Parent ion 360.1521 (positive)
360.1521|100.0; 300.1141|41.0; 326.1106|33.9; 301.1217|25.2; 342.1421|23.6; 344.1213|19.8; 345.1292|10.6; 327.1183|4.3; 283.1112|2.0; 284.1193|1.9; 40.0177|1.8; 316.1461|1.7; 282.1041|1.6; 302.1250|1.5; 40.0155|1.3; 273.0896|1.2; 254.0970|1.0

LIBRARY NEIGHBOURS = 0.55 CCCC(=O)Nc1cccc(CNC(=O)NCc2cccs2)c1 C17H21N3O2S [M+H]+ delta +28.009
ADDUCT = [M+H]+
FORMULA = C20H18BN3O3
PRECURSOR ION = C20H19BN3O3+
FRAGMENTS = 344.1213 C19H15BN3O3+; 342.1421 C20H17BN3O2+; 326.1106 C19H13BN3O2+; 301.1217 C19H15N3O+; 300.1141 C19H14N3O+
RDBE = 14
SMILES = c1(B(O)O)cccc(-c2nc3ccc4[nH]ncc4c3c3c2CCC3)c1OC
INSTRUMENT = Orbitrap ID-X
COLLISION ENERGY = merged NCE 20/45/60
